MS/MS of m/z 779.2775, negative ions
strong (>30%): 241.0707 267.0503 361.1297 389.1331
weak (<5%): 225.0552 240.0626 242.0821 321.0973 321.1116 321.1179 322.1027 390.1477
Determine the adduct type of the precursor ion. [2M-H]-. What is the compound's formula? C18H17F3N6O. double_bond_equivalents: 12. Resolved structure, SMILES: C#CCCC1(CCC(=O)Nc2cc(-c3n[nH]c(C)n3)cc(C(F)(F)F)c2)N=N1. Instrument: Bruker timsTOF Pro 2. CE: 40 eV. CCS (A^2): 275.5.
